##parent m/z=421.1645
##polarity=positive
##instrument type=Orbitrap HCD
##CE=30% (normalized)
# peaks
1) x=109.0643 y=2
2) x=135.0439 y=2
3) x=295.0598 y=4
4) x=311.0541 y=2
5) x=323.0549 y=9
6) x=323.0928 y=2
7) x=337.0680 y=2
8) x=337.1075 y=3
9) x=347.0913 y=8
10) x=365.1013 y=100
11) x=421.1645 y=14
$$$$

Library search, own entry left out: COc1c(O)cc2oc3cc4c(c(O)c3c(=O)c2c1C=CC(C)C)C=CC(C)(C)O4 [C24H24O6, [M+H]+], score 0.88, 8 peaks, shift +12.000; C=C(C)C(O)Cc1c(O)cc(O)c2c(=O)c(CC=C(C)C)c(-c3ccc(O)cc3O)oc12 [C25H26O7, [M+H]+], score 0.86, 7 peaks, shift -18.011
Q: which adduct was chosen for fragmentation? [M+H]+
Candidate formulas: C25H24O6 (-0.2 ppm), C20H31Cl2FN2S (+0.8 ppm), C20H24F4O5 (+2.9 ppm), C10H22F6N6O5 (+3.9 ppm), C19H25F4N2O2P (-4.2 ppm); 91 CHNOPSFCl formulas within 5 ppm
Formula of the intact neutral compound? C25H24O6
Identify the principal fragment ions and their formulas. 365.1013 C21H17O6+; 347.0913 C21H15O5+; 337.1075 C20H17O5+; 323.0549 C18H11O6+; 295.0598 C17H11O5+
Natural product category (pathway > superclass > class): Shikimates and Phenylpropanoids / Flavonoids / Flavones
Proposed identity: Kuwanon A
Annotated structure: CC(C)=CCc1c(-c2ccc(O)c3c2OC(C)(C)C=C3)oc2cc(O)cc(O)c2c1=O
Which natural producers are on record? Morus alba, Morus lhou
